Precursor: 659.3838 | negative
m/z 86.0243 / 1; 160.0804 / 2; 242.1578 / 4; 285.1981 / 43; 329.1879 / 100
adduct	[2M-H]-
neutral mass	330.1943
formula	C19H26N2O3
fragments	329.1879 C19H25N2O3-; 285.1981 C18H25N2O-
smiles	CN(CC(=O)O)C1CCCN(C(=O)c2ccc3c(c2)CCC3)CC1
instrument	Bruker timsTOF Pro 2
collision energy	60 eV
ccs	253.0
